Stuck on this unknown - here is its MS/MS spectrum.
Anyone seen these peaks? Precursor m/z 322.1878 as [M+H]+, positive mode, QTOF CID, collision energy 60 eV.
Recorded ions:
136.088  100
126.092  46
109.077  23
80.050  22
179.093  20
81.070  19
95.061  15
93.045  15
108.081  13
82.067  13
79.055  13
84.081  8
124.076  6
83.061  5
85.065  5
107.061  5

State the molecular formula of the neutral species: C15H23N5O3. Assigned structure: c1cnc(N(C)C)nc1CNC(=O)N1CCCC(CC(=O)O)C1.
